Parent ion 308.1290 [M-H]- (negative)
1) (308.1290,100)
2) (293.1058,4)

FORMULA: C19H19NO3
FRAGMENTS: 293.1058 C18H15NO3-
NEUTRAL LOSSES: CH3 (a methyl radical) to 293.1058
GROUPS: methoxy; benzene ring; pyridine
SMILES: COc1ccc2c(=O)c(-c3c(C)cc(C)cc3C)c(O)[nH]c2c1
INSTRUMENT: Orbitrap ID-X
COLLISION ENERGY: NCE 20%
